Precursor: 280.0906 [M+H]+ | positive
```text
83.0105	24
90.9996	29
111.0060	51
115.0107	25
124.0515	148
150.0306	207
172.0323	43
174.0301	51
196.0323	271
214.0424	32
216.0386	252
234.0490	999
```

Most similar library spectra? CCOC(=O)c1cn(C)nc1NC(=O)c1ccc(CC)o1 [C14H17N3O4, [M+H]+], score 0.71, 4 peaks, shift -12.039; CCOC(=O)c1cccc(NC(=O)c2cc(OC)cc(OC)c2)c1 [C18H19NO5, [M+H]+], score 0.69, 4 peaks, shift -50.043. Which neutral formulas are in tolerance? C10H12F3N3O3 (+0.9 ppm), C14H15FNO2P (+3.2 ppm), C5H13ClF3N7O (+4.0 ppm), C10H15F2N3O2S (-7.1 ppm); 30 CHNOPSFCl formulas within 10 ppm. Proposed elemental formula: C10H12F3N3O3. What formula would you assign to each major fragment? 234.0490 C8H7F3N3O2+; 216.0386 C8H5F3N3O+; 214.0424 C8H6F2N3O2+; 174.0301 C8H4N3O2+; 111.0060 C3H2F3O+. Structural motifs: ester, amide, pyrazole, trifluoromethyl. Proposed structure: N(C(=O)CC(F)(F)F)c1nn(C)cc1C(=O)OCC. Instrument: Bruker timsTOF Pro 2. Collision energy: 20/40/60 eV combined. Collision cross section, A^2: 157.0.
